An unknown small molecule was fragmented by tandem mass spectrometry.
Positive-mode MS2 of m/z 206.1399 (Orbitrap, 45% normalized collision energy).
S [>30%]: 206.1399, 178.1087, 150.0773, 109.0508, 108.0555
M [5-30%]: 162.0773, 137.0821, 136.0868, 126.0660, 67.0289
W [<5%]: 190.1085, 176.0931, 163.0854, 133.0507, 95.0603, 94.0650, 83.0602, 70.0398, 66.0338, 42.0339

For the [M+H]+ case the neutral comes to 206.1399 - 1.0073 = 205.1326 Da.
Result: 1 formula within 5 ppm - C10H15N5, -0.6 ppm, RDBE 6.
Going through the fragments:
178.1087 C8H12N5+, loss of ethylene (C2H4)
162.0773 C7H8N5+, loss of C3H8
150.0773 C6H8N5+, loss of C4H8
Matched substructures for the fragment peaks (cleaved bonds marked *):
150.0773 *N(*)c1cc(C)nc2ncnn12
Name: trapidil; Formula: C10H15N5; SMILES: C(C)N(CC)c1cc(C)nc2ncnn12
